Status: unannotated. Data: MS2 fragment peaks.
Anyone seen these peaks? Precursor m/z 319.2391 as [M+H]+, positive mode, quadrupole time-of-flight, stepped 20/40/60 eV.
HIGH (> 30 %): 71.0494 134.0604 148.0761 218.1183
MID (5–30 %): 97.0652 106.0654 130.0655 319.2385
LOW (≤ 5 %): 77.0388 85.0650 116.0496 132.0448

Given [M+H]+, one obtains M = 319.2391 - 1.0073 = 318.2318 Da.
Exam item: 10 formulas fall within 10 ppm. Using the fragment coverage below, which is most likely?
C16H31FN2O3 -0.1 ppm, 25%
C12H30N8S +1.3 ppm, 33%
C17H35O3P -1.8 ppm, 25%
C19H30N2O2 +3.4 ppm, 100%
Fragment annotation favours C19H30N2O2, with a +3.4 ppm error and RDBE of 6.
Main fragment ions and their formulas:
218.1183 C13H16NO2+, loss of C6H15N
148.0761 C9H10NO+, loss of C10H21NO
134.0604 C8H8NO+, loss of C11H23NO
130.0655 C9H8N+, loss of C10H23NO2
116.0496 C8H6N+, loss of C11H25NO2
106.0654 C7H8N+, loss of C12H23NO2
97.0652 C6H9O+, loss of C13H22N2O
85.0650 C5H9O+, loss of C14H22N2O
71.0494 C4H7O+, loss of C15H24N2O
Substructure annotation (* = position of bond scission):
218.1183 *C(=O)c1ccccc1NCCC1CCCO1
148.0761 *CCNc1ccccc1C(*)=O
134.0604 *CNc1ccccc1C(*)=O
116.0496 *CCNc1ccccc1*
Annotated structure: 2-{[2-(oxolan-2-yl)ethyl]amino}-N-(propan-2-yl)-N-propylbenzamide (C19H30N2O2), CCCN(C(=O)c1ccccc1NCCC1CCCO1)C(C)C
